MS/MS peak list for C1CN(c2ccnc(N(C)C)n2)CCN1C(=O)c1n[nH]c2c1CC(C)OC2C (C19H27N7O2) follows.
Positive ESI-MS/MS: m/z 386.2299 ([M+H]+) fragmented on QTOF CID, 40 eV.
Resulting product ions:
# mz, Abund, Annotation
135.056, 19, C7H7N2O+
139.099, 8, C6H11N4+
165.114, 62, C8H13N4+
178.099, 11, C9H12N3O+
179.082, 48, C9H11N2O2+
208.156, 100, C10H18N5+
222.125, 19, C11H16N3O2+
386.231, 27, C19H28N7O2+
